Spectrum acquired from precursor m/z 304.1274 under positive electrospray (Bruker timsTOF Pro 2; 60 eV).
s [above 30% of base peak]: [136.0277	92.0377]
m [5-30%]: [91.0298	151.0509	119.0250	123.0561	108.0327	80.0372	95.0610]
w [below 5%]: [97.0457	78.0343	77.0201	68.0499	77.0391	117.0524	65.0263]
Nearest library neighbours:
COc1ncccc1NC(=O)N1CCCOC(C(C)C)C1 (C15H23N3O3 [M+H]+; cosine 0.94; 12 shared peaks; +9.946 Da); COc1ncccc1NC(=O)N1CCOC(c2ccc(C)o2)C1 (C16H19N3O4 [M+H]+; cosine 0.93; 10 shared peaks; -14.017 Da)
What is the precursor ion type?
[M+H]+
Write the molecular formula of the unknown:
C13H16F3N3O2
Can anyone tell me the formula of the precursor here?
C13H17F3N3O2+
Product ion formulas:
151.0509 C7H7N2O2+, 136.0277 C6H4N2O2+, 80.0372 C4H4N2+, 78.0343 C5H4N+, 77.0201 C3H3F2+, 68.0499 C4H6N+
Neutral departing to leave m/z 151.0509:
C6H10F3N
Ring/double-bond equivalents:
6
Suggested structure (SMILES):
COc1ncccc1NC(=O)N1CCCC(C(F)(F)F)C1
